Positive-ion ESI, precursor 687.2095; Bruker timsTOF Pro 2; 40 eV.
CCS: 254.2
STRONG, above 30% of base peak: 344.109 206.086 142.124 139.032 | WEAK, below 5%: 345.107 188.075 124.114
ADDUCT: [2M+H]+
FORMULA: C16H22ClNO3S
SMILES: CC1CCN(C(=O)CS(=O)(=O)C(C)c2ccc(Cl)cc2)CC1
